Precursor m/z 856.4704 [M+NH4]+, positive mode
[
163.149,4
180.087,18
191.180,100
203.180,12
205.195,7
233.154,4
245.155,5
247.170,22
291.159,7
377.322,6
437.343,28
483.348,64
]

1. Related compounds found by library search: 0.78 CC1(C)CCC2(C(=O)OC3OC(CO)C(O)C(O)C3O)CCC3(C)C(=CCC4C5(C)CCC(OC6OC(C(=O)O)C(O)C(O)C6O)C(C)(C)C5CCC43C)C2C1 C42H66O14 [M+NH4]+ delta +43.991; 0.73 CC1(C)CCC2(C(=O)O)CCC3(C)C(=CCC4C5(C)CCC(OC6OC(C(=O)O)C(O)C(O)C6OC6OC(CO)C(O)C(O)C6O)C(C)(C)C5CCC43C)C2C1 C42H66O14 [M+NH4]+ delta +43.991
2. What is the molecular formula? C43H66O16
3. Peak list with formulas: 483.348 C31H47O4+, 437.343 C30H45O2+, 247.170 C16H23O2+, 203.180 C15H23+, 191.180 C14H23+
4. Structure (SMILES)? COC(=O)C1(C)CCC2(C(=O)OC3OC(CO)C(O)C(O)C3O)CCC3(C)C(=CCC4C5(C)CCC(OC6OC(C(=O)O)C(O)C(O)C6O)C(C)(C)C5CCC43C)C2C1
5. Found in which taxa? Talinum fruticosum, Chenopodium quinoa
6. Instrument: Orbitrap ID-X
7. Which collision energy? NCE 20
